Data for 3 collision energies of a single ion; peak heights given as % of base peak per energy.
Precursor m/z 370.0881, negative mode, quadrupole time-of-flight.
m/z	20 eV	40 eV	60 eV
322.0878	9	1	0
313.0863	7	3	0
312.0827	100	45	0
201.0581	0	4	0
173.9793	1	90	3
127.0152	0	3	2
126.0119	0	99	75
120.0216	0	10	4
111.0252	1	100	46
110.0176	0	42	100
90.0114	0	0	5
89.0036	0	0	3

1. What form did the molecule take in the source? [M-H]-
2. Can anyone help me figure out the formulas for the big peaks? 312.0827 C13H15FN3O3S-; 111.0252 C6H4FO-
3. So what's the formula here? C15H18FN3O5S
4. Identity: 2-(2-fluoro-4-{[5-methyl-1-(propan-2-yl)-1H-pyrazol-3-yl]sulfamoyl}phenoxy)acetic acid
5. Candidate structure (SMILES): Cc1cc(NS(=O)(=O)c2ccc(OCC(=O)O)c(F)c2)nn1C(C)C
